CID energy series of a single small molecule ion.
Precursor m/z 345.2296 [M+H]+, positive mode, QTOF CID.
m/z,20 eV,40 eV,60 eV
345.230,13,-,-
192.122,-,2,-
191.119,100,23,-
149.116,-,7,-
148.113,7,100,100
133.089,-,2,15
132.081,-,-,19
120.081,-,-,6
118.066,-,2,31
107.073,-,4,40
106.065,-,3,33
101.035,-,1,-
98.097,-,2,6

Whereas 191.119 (C11H15N2O+) is the most intense fragment under gentle conditions, 148.113 (C10H14N+) prevails under harsh ones.
fragments: 191.119 C11H15N2O+; 148.113 C10H14N+; 133.089 C9H11N+; 132.081 C9H10N+; 118.066 C8H8N+; 107.073 C7H9N+; 106.065 C7H8N+
formula: C19H28N4O2
smiles: Cc1cccnc1C(NC(=O)N1CC(=O)NC2CCCCC21)C(C)C
